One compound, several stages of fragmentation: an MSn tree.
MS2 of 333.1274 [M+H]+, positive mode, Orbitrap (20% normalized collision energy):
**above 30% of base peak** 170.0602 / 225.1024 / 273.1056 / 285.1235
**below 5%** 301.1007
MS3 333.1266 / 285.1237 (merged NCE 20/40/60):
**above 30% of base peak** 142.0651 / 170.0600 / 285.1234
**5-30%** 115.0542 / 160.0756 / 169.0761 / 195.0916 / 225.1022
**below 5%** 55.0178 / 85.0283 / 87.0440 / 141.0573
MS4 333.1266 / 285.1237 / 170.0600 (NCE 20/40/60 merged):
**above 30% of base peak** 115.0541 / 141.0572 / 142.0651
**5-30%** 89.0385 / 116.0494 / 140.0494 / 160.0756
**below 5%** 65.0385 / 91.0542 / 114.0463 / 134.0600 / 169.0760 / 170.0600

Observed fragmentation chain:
C17H21N2O3S+, minus CH4S gives C16H17N2O3+, minus C5H9NO2 gives C11H8NO+
Question: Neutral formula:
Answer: C17H20N2O3S
Question: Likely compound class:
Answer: Carboxylic acids and derivatives / Amino acids, peptides, and analogues
Question: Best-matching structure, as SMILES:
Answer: COC(=O)C(CCSC)NC(=O)c1cccc(-n2cccc2)c1
